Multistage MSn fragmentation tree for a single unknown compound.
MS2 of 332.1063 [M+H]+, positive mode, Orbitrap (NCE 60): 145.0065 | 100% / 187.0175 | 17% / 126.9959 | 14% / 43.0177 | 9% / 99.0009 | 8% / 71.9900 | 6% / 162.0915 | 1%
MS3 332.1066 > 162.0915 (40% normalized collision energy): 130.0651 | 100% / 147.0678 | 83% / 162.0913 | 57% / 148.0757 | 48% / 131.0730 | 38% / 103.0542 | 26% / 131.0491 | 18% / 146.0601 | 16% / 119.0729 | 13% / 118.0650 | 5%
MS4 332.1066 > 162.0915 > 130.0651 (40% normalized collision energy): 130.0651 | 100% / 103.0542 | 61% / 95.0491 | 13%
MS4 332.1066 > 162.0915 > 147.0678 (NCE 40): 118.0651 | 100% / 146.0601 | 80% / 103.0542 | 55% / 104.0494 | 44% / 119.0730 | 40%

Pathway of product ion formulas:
C16H18N3O3S+ -(C6H6N2O2S)-> C10H12NO+ -(CH4O)-> C9H8N+
C16H18N3O3S+ -(C6H6N2O2S)-> C10H12NO+ -(CH3)-> C9H9NO+
{"formula": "C16H17N3O3S", "smiles": "COc1cccc2c1N(C(=O)c1csc(NC(C)=O)n1)CCC2"}
